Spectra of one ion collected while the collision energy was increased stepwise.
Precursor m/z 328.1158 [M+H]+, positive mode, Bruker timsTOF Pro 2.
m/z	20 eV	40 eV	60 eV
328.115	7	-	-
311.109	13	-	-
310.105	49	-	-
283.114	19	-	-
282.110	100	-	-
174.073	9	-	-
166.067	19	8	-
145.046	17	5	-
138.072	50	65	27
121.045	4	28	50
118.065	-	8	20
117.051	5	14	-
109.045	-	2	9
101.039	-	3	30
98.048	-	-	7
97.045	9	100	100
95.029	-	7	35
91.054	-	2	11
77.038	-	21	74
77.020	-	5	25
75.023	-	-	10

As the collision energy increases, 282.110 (C15H15F3NO+) gives way to 97.045 (C6H6F+) as the dominant ion.
Q: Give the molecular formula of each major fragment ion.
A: 310.105 C16H15F3NO2+, 282.110 C15H15F3NO+, 145.046 C7H7F2O+, 138.072 C8H9FN+, 121.045 C8H6F+, 118.065 C8H8N+, 117.051 C6H7F2+, 101.039 C8H5+
Q: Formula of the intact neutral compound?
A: C16H16F3NO3
Q: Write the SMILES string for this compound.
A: O=C(NCC(C(=O)O)c1ccc(F)cc1)C1CC2(C1)CC2(F)F
